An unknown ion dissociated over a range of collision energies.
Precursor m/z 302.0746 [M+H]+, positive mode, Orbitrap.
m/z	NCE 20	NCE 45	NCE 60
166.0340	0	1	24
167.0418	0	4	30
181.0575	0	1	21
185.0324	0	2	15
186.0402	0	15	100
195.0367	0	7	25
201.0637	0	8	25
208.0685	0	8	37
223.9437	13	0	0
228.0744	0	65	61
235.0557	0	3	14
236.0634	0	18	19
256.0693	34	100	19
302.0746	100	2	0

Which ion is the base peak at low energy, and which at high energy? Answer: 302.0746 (C12H11F3N3O3+) and 186.0402 (C8H5F3N2+), respectively.
Major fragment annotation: 256.0693 C11H9F3N3O+, 236.0634 C11H8F2N3O+, 235.0557 C11H7F2N3O+, 228.0744 C10H9F3N3+, 208.0685 C10H8F2N3+, 195.0367 C9H5F2N2O+, 186.0402 C8H5F3N2+, 185.0324 C8H4F3N2+
Neutral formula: C12H10F3N3O3
Compound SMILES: CC(NC(=O)c1ccn2cc(C(F)(F)F)nc2c1)C(=O)O
